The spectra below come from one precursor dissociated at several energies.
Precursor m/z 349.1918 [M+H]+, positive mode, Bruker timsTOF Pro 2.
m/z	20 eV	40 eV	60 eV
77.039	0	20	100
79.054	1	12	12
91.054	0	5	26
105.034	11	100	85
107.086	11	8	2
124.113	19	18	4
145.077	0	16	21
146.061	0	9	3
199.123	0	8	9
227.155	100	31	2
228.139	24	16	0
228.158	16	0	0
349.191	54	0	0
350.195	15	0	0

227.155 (C15H19N2+) rules the low-energy spectrum, and 77.039 (C6H5+) rules the high-energy one.
1. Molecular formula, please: C22H24N2O2
2. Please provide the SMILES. C(NC(=O)c1ccccc1)C1CC2(CCC2)CN1C(=O)c1ccccc1
